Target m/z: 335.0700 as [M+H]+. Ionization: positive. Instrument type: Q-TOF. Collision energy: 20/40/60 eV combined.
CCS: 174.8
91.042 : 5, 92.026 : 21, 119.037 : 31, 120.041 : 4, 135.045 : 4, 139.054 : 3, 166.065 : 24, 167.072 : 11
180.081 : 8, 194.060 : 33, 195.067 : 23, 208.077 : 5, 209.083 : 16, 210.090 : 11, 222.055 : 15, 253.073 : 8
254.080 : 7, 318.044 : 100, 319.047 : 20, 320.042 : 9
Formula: C15H14N2O5S
Fragments: 318.044 C15H12NO5S+, 135.045 C8H7O2+, 119.037 C7H5NO+, 92.026 C6H4O+, 91.042 C6H5N+
Smiles: COC(=O)c1ccc(S(=O)(=O)Nc2ccccc2C(N)=O)cc1
